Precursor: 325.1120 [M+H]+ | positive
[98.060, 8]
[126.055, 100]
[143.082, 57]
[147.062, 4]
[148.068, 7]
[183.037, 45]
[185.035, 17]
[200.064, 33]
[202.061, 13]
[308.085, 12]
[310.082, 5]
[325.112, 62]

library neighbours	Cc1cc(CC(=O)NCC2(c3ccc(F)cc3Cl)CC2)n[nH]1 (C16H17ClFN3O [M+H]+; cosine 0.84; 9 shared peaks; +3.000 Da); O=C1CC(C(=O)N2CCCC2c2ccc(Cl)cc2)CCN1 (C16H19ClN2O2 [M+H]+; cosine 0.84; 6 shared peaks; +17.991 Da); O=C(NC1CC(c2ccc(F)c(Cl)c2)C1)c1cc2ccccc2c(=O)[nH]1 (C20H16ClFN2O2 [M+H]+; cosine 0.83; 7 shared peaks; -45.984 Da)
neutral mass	324.1041
formula	C16H18ClFN2O2
fragments	308.085 C16H16ClFNO2+; 200.064 C10H12ClFN+; 183.037 C10H9ClF+; 148.068 C10H9F+; 147.062 C10H8F+; 143.082 C6H11N2O2+; 126.055 C6H8NO2+; 98.060 C5H8NO+
smiles	O=C1CC(C(=O)NCC2(c3ccc(F)cc3Cl)CC2)CCN1
instrument	Bruker timsTOF Pro 2
collision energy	20 eV
ccs	171.9
